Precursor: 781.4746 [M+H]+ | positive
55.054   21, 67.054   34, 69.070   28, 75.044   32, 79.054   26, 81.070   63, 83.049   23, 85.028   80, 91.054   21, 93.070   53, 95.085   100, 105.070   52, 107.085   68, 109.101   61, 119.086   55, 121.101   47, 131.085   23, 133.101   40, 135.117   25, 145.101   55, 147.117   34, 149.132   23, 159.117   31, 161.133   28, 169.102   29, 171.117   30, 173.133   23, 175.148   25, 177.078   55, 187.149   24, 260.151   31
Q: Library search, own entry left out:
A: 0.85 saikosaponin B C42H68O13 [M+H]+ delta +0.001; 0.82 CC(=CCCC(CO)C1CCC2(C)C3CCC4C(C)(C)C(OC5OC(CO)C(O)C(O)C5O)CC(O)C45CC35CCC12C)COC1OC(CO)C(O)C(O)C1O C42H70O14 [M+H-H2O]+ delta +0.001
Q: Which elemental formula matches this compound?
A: C42H68O13
Q: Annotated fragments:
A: 145.101 C11H13+, 119.086 C9H11+, 109.101 C8H13+, 107.085 C8H11+, 95.085 C7H11+, 93.070 C7H9+, 85.028 C4H5O2+, 81.070 C6H9+
Q: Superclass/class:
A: Prenol lipids / Terpene glycosides
Q: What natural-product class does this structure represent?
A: Terpenoids; Triterpenoids
Q: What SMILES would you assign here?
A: C1OC23C=CC4C5(C)CCC(OC6OC(C)C(O)C(OC7OC(CO)C(O)C(O)C7O)C6O)C(C)(CO)C5CCC4(C)C2(C)CC(O)C12CCC(C)(C)CC23
Q: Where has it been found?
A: Bupleurum falcatum, Bupleurum chinense, Bupleurum marginatum, among others
Q: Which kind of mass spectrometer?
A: Orbitrap ID-X
Q: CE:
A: NCE 60
